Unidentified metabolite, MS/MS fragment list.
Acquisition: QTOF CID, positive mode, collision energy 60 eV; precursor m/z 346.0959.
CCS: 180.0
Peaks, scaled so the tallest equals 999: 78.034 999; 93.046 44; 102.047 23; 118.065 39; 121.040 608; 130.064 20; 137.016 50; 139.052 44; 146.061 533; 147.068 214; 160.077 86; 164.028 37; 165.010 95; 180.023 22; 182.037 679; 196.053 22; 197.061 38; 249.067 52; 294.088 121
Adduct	[M+H]+
Neutral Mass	345.0880
Precursor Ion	C17H17ClN3O3+
Fragments	294.088 C16H12N3O3+, 182.037 C9H9ClNO+, 165.010 C9H6ClO+, 160.077 C10H10NO+, 146.061 C9H8NO+, 137.016 C8H6Cl+, 121.040 C6H5N2O+, 78.034 C5H4N+
Formula	C17H16ClN3O3
Rdbe	11
Groups	amide, methoxy, benzene ring, pyridine, aryl chloride
Name	6-(5-chloro-8-methoxy-1,2,3,4-tetrahydroquinoline-1-carbonyl)pyridine-3-carboxamide
Smiles	COc1ccc(Cl)c2c1N(C(=O)c1ccc(C(N)=O)cn1)CCC2
